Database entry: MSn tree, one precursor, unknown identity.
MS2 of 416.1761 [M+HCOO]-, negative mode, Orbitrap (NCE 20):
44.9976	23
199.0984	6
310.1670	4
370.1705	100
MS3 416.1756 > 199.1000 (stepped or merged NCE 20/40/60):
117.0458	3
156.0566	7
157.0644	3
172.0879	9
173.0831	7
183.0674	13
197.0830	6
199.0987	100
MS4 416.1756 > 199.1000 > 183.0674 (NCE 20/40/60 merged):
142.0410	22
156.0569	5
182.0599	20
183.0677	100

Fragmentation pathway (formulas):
C20H26N5O3S- -(C9H15NO3S)-> C11H11N4- -(CH4)-> C10H7N4-
1. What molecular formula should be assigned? C19H25N5OS
2. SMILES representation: O=C(Cn1ccnc1-c1ccnc(N2CCSCC2)c1)NC1CCCC1
